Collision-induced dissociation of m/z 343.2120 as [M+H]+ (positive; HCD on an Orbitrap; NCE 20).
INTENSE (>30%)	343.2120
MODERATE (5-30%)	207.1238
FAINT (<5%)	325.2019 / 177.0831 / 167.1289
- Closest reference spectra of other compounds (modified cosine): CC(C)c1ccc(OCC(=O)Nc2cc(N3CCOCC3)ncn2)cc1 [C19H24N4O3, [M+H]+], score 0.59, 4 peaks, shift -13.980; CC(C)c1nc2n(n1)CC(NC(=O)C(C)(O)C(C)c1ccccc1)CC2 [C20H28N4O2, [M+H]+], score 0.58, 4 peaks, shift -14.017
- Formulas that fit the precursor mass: C14H27ClN8 (0.0 ppm), C19H26N4O2 (-2.5 ppm), C13H31ClN4O4 (+3.9 ppm), C17H25F3N4 (+4.7 ppm); 18 CHNOPSFCl formulas within 5 ppm
- Elemental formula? C19H26N4O2
- What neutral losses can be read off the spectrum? H2O (water) to 325.2019
- Functional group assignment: amide, benzene ring, piperidine
- Proposed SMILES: N1(C(=O)COc2cccc(C(C)C)c2)CCC(c2nncn2C)CC1
